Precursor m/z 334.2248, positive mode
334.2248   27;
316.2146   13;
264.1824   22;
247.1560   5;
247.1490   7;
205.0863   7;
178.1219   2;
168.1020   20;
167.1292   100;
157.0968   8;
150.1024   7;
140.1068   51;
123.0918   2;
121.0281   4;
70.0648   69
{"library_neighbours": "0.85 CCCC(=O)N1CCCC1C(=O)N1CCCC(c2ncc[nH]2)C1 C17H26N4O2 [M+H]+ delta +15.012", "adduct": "[M+H]+", "neutral_mass": "333.2165", "formula": "C17H27N5O2", "precursor_ion": "C17H28N5O2+", "neutral_losses": "H2O (water) to 316.2146", "diagnostic_ions": "70.0648 = pyrrolinium (proline/pyrrolidine immonium)", "groups": "amide, pyrrolidine", "smiles": "CCCC(=O)N1CCCC1C(=O)NCc1nnc2n1CCCCC2", "instrument": "Orbitrap ID-X", "collision_energy": "NCE 30%"}
